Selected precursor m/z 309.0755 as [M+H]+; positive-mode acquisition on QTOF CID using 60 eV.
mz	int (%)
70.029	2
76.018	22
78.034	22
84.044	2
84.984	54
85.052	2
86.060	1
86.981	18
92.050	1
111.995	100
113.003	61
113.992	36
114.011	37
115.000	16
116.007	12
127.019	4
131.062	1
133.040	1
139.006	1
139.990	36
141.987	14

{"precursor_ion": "C13H14ClN4O3+", "formula": "C13H13ClN4O3", "rdbe": "9", "smiles": "Cc1nc(C2CN(C(=O)c3ccncc3Cl)CCO2)no1", "name": "4-(3-chloropyridine-4-carbonyl)-2-(5-methyl-1,2,4-oxadiazol-3-yl)morpholine"}
